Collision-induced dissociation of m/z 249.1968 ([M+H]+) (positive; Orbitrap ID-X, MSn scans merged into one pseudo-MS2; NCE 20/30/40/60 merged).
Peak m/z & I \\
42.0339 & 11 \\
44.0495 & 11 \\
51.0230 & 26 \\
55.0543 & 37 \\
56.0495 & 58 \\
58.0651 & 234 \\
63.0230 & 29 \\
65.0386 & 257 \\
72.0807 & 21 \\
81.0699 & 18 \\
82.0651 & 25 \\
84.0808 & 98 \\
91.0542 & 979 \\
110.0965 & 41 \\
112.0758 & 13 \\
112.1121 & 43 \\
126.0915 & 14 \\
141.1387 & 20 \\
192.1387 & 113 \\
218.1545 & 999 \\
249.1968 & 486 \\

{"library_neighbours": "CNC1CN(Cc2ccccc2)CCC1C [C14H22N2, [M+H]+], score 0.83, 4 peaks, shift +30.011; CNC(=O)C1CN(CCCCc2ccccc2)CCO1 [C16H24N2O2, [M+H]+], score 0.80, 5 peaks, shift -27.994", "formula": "C15H24N2O", "diagnostic_ions": "91.0542 = benzyl/tropylium, 84.0808 = tetrahydropyridinium (piperidine type)", "groups": "secondary amine, tertiary amine, benzene ring, piperidine", "smiles": "C1CN(CCNC)CCC1OCc1ccccc1"}
